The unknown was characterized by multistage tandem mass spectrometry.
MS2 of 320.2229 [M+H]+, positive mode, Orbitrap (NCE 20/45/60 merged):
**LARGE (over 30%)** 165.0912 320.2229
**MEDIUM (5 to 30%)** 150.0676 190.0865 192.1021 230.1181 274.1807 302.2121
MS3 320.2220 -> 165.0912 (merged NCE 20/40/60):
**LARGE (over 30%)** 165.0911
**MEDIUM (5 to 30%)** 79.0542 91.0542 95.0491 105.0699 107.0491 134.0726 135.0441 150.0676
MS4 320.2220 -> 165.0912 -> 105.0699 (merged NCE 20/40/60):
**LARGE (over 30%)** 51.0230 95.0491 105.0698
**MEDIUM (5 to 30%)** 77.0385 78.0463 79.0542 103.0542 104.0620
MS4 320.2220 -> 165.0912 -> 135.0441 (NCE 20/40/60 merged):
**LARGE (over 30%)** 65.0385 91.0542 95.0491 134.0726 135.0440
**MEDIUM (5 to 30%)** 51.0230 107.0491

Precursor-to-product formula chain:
C19H30NO3+ -(C9H17NO)-> C10H13O2+ -(C2H4O2)-> C8H9+
C19H30NO3+ -(C9H17NO)-> C10H13O2+ -(C2H6)-> C8H7O2+
State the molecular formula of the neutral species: C19H29NO3. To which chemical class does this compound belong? Organoheterocyclic compounds / Tetrahydroisoquinolines. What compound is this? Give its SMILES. COc1cc2c(cc1OC)C1CC(O)C(CC(C)C)CN1CC2.
